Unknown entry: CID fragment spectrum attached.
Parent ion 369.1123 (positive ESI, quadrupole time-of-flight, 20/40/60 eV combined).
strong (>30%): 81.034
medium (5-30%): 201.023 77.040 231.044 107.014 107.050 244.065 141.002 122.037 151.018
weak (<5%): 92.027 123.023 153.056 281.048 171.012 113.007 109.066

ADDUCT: [M+H]+
FORMULA: C16H20N2O6S
SMILES: COc1cccc(OC)c1S(=O)(=O)N(C)CC(=O)NCc1ccco1
